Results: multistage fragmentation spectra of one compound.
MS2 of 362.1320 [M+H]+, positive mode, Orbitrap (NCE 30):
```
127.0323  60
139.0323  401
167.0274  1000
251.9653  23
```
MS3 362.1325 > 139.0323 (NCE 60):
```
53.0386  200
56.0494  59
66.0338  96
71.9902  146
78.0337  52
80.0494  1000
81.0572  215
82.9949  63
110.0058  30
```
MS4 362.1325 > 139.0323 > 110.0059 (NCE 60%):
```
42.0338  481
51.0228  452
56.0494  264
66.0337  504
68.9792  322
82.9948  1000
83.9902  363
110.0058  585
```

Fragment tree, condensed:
C21H20N3OS+ -(C15H13NO)-> C6H7N2S+ -(CH3N)-> C5H4NS+
{"formula": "C21H19N3OS", "smiles": "c1(SCC(=O)N2c3ccccc3CCc3ccccc32)nccc(C)n1"}
